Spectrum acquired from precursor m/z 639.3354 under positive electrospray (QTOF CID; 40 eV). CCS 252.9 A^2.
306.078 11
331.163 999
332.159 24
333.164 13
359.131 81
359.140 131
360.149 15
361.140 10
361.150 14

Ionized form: [2M+Na]+. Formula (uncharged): C16H24N2O4. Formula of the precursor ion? C32H48N4NaO8+. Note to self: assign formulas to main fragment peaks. 331.163 C16H24N2NaO4+.
